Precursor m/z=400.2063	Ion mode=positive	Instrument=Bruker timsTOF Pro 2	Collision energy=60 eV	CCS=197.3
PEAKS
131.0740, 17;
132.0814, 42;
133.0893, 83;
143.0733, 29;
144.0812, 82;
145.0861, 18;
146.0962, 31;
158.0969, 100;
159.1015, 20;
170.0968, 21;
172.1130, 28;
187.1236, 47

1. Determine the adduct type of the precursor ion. [M+H]+
2. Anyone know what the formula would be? C22H29N3O2S
3. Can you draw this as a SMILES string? O=S(=O)(c1ccc(C)c(N(C)C)c1)N1c2ccc(C)cc2C2CN(C)CCC21
